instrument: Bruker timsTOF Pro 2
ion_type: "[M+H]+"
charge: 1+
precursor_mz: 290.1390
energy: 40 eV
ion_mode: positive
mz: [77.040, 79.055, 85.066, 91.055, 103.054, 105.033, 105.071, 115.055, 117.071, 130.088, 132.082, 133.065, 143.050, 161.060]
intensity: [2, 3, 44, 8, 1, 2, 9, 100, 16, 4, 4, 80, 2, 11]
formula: C16H19NO4
fragments: 133.065 C9H9O+; 115.055 C9H7+; 85.066 C5H9O+
smiles: O=C(O)C1(NC(=O)C2CCCCO2)CCc2ccccc21
